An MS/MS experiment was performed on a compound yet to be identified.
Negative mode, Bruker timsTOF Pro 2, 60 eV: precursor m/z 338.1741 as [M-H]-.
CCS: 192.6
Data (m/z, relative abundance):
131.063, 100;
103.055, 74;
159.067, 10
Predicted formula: C17H21N7O. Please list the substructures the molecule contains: amide; benzene ring; pyrazole. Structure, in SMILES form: Cc1ccc(-c2nnn(C(C)C(=O)Nc3c(C)nn(C)c3C)n2)cc1.
